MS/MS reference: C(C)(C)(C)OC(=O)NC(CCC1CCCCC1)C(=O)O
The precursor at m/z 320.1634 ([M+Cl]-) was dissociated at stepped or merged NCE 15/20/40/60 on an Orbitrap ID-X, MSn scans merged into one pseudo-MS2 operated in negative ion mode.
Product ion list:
#mz, Relative intensity, annotation
41.9983, 619, CNO-
52.0192, 42, C3H2N-
134.0976, 29, C9H12N-
136.1130, 720, C9H14N-
138.1289, 24, C9H16N-
167.1076, 289, C10H15O2-
210.1131, 1000, C11H16NO3-
284.1857, 212, C15H26NO4-
